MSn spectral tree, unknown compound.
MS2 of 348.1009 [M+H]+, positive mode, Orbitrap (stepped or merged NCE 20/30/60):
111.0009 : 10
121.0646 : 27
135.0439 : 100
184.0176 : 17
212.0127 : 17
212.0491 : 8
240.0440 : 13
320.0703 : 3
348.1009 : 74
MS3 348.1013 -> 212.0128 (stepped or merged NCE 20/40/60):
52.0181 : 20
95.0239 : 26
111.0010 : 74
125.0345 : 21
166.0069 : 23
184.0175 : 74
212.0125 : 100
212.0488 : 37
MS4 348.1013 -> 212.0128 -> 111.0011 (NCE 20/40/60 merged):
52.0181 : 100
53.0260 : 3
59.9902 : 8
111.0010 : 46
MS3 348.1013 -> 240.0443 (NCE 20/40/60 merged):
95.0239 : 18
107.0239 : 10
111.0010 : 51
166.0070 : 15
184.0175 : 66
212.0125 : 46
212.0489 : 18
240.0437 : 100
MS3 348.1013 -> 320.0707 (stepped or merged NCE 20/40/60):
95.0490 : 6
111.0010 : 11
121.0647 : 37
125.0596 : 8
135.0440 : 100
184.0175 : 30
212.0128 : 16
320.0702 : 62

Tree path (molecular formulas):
C16H18N3O4S+ -(C7H8O)-> C9H10N3O3S+
C16H18N3O4S+ -(C2H4)-> C14H14N3O4S+
{"formula": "C16H17N3O4S", "smiles": "CCOC(=O)c1cnc(SCC(=O)c2ccc(OC)cc2)nc1N"}
